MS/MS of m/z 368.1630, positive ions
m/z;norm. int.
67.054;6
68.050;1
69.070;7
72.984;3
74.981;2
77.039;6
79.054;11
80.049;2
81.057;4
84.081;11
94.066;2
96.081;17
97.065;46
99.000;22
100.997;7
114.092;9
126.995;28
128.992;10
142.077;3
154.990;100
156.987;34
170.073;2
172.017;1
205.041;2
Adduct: [M+H]+
Formula: C19H26ClNO4
Groups: amide, methoxy, benzene ring, aryl chloride
Name: 5-chloro-2-(cyclopentyloxy)-N-[(4-methoxyoxan-4-yl)methyl]benzamide
Smiles: COC1(CNC(=O)c2cc(Cl)ccc2OC2CCCC2)CCOCC1
Instrument: Bruker timsTOF Pro 2
Collision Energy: 60 eV
Ccs: 186.8
